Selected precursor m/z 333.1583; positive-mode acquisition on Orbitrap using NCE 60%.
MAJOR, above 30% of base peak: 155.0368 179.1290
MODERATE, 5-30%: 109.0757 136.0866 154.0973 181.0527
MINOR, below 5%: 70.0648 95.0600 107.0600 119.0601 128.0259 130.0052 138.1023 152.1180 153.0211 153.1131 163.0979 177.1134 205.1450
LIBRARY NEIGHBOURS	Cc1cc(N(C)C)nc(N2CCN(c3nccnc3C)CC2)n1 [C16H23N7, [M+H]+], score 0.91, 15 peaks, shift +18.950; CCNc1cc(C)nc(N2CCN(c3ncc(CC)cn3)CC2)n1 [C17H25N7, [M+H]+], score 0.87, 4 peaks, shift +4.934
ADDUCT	[M+H]+
CANDIDATE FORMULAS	C16H20F4N2O (-0.5 ppm), C16H21ClN6 (-1.8 ppm), C19H19F3N2 (+3.0 ppm), C17H16N8 (+3.7 ppm); 25 CHNOPSFCl formulas within 5 ppm
FORMULA	C16H21ClN6
RDBE	9
SMILES	Cc1cc(N(C)C)nc(N2CCN(c3ccc(Cl)cn3)CC2)n1
